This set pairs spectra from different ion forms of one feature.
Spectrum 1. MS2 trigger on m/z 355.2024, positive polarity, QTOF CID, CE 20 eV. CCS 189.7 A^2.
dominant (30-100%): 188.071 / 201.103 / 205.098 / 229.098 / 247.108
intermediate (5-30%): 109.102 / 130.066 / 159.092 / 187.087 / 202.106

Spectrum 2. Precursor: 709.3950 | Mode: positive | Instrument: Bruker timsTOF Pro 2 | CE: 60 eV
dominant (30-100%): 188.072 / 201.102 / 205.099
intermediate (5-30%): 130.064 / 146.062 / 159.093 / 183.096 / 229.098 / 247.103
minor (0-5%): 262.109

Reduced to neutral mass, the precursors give 354.1951 from 355.2024 as [M+H]+; 354.1939 from 709.3950 as [2M+H]+.
- Suggest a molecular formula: C21H26N2O3
- Annotated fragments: from the [M+H]+ precursor, 247.108 C13H15N2O3+, 229.098 C13H13N2O2+, 205.098 C11H13N2O2+, 201.103 C12H13N2O+, 188.071 C11H10NO2+
- Can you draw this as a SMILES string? C(C)(=O)NC(Cc1c[nH]c2ccccc12)C(=O)OCC1CC2CCC1C2
- Proper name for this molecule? {bicyclo[2.2.1]heptan-2-yl}methyl 2-acetamido-3-(1H-indol-3-yl)propanoate
